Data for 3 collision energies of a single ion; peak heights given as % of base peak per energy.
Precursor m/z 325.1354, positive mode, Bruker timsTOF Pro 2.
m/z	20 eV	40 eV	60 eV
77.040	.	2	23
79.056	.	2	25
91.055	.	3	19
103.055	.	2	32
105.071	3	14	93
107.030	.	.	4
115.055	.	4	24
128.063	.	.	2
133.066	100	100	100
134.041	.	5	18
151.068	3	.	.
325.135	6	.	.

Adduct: [M+H]+
Fragments: 134.041 C8H5FN+
Formula: C19H17FN2O2
Smiles: N#Cc1ccc(F)c(CNC(=O)CC2OCCc3ccccc32)c1
